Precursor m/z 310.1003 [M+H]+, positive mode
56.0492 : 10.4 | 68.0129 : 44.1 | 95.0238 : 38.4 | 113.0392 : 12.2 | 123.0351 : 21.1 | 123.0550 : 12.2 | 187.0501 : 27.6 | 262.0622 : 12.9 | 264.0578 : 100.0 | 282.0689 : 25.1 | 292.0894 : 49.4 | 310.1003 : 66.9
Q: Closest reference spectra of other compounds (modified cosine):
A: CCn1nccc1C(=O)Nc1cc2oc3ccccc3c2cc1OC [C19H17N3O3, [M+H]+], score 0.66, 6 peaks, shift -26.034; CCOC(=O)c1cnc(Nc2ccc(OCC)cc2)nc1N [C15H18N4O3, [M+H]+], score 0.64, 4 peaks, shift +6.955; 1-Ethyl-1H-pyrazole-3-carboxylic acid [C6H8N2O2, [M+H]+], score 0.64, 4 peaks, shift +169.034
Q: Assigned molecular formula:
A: C14H13F2N3O3
Q: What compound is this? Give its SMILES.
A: CCOc1cc(C(=O)Nc2cccc(OC(F)F)c2)ncn1
Q: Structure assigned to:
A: N-[3-(difluoromethoxy)phenyl]-6-ethoxypyrimidine-4-carboxamide
Q: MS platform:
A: Orbitrap ID-X, MSn scans merged into one pseudo-MS2
Q: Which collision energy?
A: NCE 20/30/40/60 merged
